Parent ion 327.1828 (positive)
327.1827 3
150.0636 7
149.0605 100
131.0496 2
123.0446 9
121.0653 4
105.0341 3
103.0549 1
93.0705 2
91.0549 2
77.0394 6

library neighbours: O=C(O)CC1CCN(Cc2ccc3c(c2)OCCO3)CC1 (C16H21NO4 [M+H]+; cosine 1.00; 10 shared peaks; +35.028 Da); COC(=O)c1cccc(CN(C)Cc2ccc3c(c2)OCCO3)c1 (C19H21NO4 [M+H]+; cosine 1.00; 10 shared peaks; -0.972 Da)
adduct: [M+H]+
candidate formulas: C18H22N4O2 (+3.8 ppm), C14H28ClFN2O3 (-5.3 ppm), C13H22F4N4O (+7.8 ppm); 31 CHNOPSFCl formulas within 10 ppm
formula: C18H22N4O2
precursor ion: C18H23N4O2+
fragments: 149.0605 C9H9O2+, 123.0446 C7H7O2+, 121.0653 C8H9O+, 105.0341 C7H5O+, 77.0394 C6H5+
rdbe: 10
groups: tertiary amine, benzene ring, pyrrolidine
smiles: c1cc2c(cc1CN1CCC(n3cc(C4CC4)nn3)C1)OCCO2
instrument: Bruker timsTOF Pro 2
collision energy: 20/40/60 eV combined
ccs: 185.1
